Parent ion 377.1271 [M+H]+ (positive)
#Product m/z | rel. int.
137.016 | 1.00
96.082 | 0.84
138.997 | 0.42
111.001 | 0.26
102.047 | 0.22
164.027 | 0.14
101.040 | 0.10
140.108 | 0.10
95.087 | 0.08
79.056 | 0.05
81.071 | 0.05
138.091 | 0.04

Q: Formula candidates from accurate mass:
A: C13H25FO9S (-1.4 ppm), C19H21ClN2O4 (+2.2 ppm), C10H20N10O2S2 (-3.7 ppm), C13H13F5N8 (+4.0 ppm), C13H19F2N6O3P (-6.9 ppm); 130 CHNOPSFCl formulas within 10 ppm
Q: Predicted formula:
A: C19H21ClN2O4
Q: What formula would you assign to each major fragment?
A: 164.027 C9H7ClN+, 140.108 C8H14NO+, 138.091 C8H12NO+, 111.001 C6H4Cl+, 96.082 C6H10N+, 95.087 C7H11+, 81.071 C6H9+, 79.056 C6H7+
Q: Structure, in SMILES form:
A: O=C(O)CCC1CCCN(C(=O)Cc2coc(-c3ccc(Cl)cc3)n2)C1
Q: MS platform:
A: Bruker timsTOF Pro 2
Q: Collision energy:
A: 60 eV
Q: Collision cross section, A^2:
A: 191.0
